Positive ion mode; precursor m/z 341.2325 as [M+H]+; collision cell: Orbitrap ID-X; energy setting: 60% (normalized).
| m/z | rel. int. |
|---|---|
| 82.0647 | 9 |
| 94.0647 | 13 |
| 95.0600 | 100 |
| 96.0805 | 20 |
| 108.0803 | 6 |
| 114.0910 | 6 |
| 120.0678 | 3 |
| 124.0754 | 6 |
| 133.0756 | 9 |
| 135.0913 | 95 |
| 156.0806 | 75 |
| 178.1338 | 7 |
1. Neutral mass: 340.2263
2. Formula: C20H28N4O
3. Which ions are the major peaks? 178.1338 C10H16N3+; 156.0806 C11H10N+; 135.0913 C8H11N2+; 133.0756 C8H9N2+; 96.0805 C6H10N+; 95.0600 C5H7N2+; 94.0647 C6H8N+; 82.0647 C5H8N+
4. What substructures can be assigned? amide; tertiary amine; benzene ring; pyrrolidine; pyrazole
5. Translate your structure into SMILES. CC(C)c1ccccc1NC(=O)CN1CCC(Cc2cnn(C)c2)C1
